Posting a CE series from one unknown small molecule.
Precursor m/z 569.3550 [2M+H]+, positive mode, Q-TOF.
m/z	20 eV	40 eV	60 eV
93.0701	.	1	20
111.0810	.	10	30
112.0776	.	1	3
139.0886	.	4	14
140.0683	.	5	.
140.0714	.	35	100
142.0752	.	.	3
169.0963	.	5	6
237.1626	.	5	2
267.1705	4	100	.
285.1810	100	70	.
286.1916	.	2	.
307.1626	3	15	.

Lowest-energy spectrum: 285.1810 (C14H25N2O4+) on top. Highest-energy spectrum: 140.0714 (C7H10NO2+) on top.
Molecular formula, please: C14H24N2O4. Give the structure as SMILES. CC(C)CC(CNC(=O)C1CCN(C)C(=O)C1)C(=O)O.
